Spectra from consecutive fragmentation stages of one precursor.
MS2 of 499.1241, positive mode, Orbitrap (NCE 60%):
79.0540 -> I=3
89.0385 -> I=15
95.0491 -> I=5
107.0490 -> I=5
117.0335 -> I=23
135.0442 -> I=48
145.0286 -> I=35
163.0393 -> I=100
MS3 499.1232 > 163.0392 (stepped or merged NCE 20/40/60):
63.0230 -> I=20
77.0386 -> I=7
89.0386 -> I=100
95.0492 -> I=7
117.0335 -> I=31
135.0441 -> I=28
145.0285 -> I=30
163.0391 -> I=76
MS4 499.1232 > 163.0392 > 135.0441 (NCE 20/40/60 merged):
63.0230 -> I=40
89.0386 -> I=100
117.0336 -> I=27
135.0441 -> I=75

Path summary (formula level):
C25H23O11+ -(C16H16O8)-> C9H7O3+ -(CO)-> C8H7O2+
{"adduct": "[M+H-H2O]+", "formula": "C25H24O12", "np_class": "Shikimates and Phenylpropanoids > Phenylpropanoids (C6-C3) > Cinnamic acids and derivatives", "name": "Dicaffeoylquinic acid", "smiles": "O=C(C=Cc1ccc(O)c(O)c1)OC1CC(O)(C(=O)O)CC(OC(=O)C=Cc2ccc(O)c(O)c2)C1O"}
